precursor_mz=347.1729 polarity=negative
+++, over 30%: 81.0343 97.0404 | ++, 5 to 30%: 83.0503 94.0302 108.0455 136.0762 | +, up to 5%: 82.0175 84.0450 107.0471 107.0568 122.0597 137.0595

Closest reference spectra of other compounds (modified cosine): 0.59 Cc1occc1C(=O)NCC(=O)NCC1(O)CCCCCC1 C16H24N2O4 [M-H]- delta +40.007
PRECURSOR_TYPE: [M-H]-
Candidate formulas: C9H26ClFN8O3 (+0.4 ppm), C17H24N4O4 (+1.2 ppm), C10H21FN10O3 (+5.6 ppm), C19H28ClF3 (-8.6 ppm); 38 CHNOPSFCl formulas within 10 ppm
Best-fit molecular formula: C17H24N4O4
Identify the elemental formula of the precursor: C17H23N4O4-
Assigned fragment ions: 136.0762 C8H10NO-; 108.0455 C6H6NO-; 97.0404 C4H5N2O-; 94.0302 C5H4NO-; 81.0343 C5H5O-
RDBE: 8
Translate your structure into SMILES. CCc1noc(CC)c1CC(=O)NC1COCC1Oc1cnn(C)c1
Which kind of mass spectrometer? Bruker timsTOF Pro 2
Collision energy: 60 eV
Collision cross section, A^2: 178.8
